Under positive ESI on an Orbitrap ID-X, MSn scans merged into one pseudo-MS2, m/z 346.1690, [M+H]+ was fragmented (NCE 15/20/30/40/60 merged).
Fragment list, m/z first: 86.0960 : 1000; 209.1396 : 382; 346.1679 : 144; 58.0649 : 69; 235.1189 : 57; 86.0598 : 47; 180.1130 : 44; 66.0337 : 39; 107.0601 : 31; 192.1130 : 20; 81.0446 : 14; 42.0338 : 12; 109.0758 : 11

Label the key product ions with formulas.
86.0960 C5H12N+, 58.0649 C3H8N+
Proposed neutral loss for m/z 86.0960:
C12H12N4OS
Which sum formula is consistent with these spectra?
C17H23N5OS
Calculate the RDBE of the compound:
9
Functional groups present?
tertiary amine; benzene ring
2D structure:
CCC(Oc1ccccc1)c1nn2c(CN(CC)CC)nnc2s1
Compound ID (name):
N-ethyl-N-{[6-(1-phenoxypropyl)[1,2,4]triazolo[3,4-b][1,3,4]thiadiazol-3-yl]methyl}ethanamine
